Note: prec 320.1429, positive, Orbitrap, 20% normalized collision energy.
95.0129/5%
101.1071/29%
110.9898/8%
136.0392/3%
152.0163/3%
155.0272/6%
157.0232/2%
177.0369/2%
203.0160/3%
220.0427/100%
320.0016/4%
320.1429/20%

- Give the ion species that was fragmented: [M+H]+
- Formulas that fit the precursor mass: C16H21N3O2S (+0.6 ppm), C24H17N (-1.5 ppm), C14H23FNO4P (+2.4 ppm), C13H19F2N3O4 (+4.0 ppm); 21 CHNOPSFCl formulas within 5 ppm
- Molecular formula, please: C16H21N3O2S
- Fragmentation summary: 220.0427 C11H10NO2S+; 203.0160 C11H7O2S+; 152.0163 C7H6NOS+; 101.1071 C5H13N2+; 95.0129 C5H3O2+
- Hydrogen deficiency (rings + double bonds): 8
- Tentative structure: CN1CCN(C(CNC(=O)c2ccco2)c2ccsc2)CC1
